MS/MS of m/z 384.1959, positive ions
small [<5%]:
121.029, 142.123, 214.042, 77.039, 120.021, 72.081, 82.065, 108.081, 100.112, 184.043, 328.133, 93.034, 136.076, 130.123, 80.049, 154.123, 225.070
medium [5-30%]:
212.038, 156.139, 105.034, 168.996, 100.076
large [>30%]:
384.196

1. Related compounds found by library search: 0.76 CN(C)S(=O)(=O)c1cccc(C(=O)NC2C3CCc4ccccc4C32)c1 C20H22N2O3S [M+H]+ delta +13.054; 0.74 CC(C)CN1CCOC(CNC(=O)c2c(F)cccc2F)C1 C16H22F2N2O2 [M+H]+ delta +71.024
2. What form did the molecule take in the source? [M+H]+
3. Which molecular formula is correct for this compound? C18H29N3O4S
4. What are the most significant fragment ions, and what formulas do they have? 212.038 C9H10NO3S+, 168.996 C7H5O3S+, 156.139 C9H18NO+, 142.123 C8H16NO+, 105.034 C7H5O+, 100.076 C5H10NO+
5. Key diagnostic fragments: 105.034 = benzoyl; 100.076 = methylene-morpholinium; 77.039 = phenyl
6. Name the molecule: 3-(dimethylsulfamoyl)-N-{[4-(2-methylpropyl)morpholin-2-yl]methyl}benzamide
7. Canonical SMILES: CC(C)CN1CCOC(CNC(=O)c2cccc(S(=O)(=O)N(C)C)c2)C1
8. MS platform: Bruker timsTOF Pro 2
9. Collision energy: stepped 20/40/60 eV
10. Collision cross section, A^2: 190.1
